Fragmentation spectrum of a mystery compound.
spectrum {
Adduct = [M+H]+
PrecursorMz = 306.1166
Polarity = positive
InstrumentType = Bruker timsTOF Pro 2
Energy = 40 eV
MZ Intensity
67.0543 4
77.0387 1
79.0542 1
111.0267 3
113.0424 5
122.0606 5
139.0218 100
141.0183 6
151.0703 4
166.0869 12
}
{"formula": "C16H19NO3S", "smiles": "COc1cc(C)c(NC(=O)c2cc(C)c(C)s2)cc1OC"}
